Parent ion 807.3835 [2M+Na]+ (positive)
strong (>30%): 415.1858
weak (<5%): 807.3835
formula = C21H24N6O2
instrument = Bruker timsTOF Pro 2
collision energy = 20/40/60 eV combined
ccs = 288.7
